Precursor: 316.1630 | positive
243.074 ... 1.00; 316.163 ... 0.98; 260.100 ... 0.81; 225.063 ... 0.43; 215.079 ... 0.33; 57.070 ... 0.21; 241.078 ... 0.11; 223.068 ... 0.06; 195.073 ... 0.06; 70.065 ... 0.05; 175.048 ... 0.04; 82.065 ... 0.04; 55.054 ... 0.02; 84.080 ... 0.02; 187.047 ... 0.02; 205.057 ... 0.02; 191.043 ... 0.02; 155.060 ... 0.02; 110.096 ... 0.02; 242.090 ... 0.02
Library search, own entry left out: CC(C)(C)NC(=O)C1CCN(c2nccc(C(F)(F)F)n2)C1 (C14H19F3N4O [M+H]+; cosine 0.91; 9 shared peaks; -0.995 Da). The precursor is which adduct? [M+H]+. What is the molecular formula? C15H20F3N3O. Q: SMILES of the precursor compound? CC(C)(C)NC(=O)C1CCN(c2cccc(C(F)(F)F)n2)C1. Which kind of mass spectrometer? Orbitrap ID-X. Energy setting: NCE 20/30/45/60 merged.
